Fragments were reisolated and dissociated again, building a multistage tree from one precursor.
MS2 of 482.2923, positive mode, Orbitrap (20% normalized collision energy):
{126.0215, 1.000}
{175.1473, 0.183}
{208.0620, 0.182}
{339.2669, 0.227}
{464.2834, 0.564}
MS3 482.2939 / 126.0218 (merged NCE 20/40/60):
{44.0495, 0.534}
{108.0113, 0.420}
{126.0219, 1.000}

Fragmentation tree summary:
C26H44NO5S+, minus C24H36O2 gives C2H8NO3S+
ADDUCT	[M+H-H2O]+
FORMULA	C26H45NO6S
NP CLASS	Terpenoids; Steroids
SMILES	CC(CCC(=O)NCCS(=O)(=O)O)C1CCC2C3CCC4CC(O)CCC4(C)C3CC(O)C12C
NAME	Taurodeoxycholic acid
